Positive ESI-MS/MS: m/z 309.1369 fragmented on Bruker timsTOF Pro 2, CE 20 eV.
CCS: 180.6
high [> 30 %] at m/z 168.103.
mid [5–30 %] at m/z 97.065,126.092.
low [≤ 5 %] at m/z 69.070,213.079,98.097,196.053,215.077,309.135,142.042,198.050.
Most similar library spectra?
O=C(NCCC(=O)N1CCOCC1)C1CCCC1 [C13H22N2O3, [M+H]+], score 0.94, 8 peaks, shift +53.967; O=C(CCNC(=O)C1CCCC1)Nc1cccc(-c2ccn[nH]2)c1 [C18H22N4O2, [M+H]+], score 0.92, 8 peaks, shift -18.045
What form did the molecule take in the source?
[M+H]+
Formulas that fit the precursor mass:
C16H21ClN2O2 (+1.5 ppm), C12H22FN2O4P (-1.6 ppm), C11H18F6N2O (-8.8 ppm); 36 CHNOPSFCl formulas within 10 ppm
Formula:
C16H21ClN2O2
Which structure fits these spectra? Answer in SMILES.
Cc1ccc(NC(=O)CCNC(=O)C2CCCC2)cc1Cl
